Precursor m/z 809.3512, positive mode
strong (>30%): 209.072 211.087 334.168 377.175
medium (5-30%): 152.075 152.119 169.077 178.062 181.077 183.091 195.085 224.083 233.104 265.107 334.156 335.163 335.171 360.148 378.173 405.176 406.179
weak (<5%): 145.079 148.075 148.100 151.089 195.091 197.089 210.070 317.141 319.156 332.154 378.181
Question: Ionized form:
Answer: [2M+H]+
Question: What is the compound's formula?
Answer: C20H20N8O2
Question: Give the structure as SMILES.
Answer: c1cc(-n2nnc(C(=O)N3CCCC(c4nc(=O)[nH][nH]4)C3)c2C)c2ncccc2c1
Question: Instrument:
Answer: Bruker timsTOF Pro 2
Question: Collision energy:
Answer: 60 eV
Question: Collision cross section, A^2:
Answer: 273.6
